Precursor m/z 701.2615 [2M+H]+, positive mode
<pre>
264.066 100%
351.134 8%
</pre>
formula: C20H18N2O4
groups: amide; imide; benzene ring; morpholine
smiles: O=C(c1ccc2c(c1)C(=O)N(Cc1ccccc1)C2=O)N1CCOCC1
instrument: Bruker timsTOF Pro 2
collision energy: 60 eV
ccs: 250.5
